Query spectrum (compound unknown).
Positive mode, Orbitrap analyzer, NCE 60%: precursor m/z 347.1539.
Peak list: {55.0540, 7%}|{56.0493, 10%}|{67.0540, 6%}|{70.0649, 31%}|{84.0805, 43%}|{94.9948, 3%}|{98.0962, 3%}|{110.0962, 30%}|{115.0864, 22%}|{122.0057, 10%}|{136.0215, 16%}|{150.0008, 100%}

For [M+H]+ the neutral molecule weighs 347.1539 - 1.0073 = 346.1466.
33 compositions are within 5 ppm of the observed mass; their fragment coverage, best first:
C17H22N4O2S +0.8 ppm, 100%
C14H23FN4O3S -2.5 ppm, 100%
C15H27N2O3PS -4.0 ppm, 100%
C12H23ClN8S +3.3 ppm, 92%
C11H21F3N4O5 +0.6 ppm, 90%
Result: C17H22N4O2S (+0.8 ppm, RDBE 9). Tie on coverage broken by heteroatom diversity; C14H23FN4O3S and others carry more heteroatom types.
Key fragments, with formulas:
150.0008 C7H4NOS+, loss of C10H19N3O
115.0864 C5H11N2O+, loss of C12H12N2OS
110.0962 C7H12N+, loss of C10H11N3O2S
84.0805 C5H10N+, loss of C12H13N3O2S; tetrahydropyridinium (piperidine type)
70.0649 C4H8N+, loss of C13H15N3O2S; pyrrolinium (proline/pyrrolidine immonium)
Parts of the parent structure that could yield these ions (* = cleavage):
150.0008 *C(=O)c1cc2ccsc2[nH]1
115.0864 *N1CCCC1C(N)=O
84.0805 *C1CCN(*)CC1
70.0649 *C1CCCN1*
These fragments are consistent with 1-(1-{6H-thieno[2,3-b]pyrrole-5-carbonyl}piperidin-4-yl)pyrrolidine-2-carboxamide, C17H22N4O2S (NC(=O)C1CCCN1C1CCN(C(=O)c2cc3ccsc3[nH]2)CC1).
